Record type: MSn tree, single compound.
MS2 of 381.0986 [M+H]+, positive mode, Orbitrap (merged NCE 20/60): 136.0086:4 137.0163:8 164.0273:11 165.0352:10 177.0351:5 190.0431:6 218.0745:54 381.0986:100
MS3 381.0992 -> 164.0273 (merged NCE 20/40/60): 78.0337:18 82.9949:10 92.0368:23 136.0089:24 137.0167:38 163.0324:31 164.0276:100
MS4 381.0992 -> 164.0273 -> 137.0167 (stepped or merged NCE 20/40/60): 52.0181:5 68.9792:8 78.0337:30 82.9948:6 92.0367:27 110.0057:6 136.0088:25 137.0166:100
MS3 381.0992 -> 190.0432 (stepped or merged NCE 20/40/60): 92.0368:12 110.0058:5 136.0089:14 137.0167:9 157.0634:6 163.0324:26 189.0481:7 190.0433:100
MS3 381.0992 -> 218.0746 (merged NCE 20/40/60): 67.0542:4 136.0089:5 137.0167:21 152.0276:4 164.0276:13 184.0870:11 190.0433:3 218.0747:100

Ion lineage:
C17H16F3N4OS+ -(C10H10F3NO)-> C7H6N3S+ -(CHN)-> C6H5N2S+
C17H16F3N4OS+ -(C8H8F3NO)-> C9H8N3S+
C17H16F3N4OS+ -(C6H4F3NO)-> C11H12N3S+
Deduce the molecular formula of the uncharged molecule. C17H15F3N4OS
Which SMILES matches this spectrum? FC(F)(F)c1cccc(OCC2CCN(c3nc4cnccc4s3)C2)n1
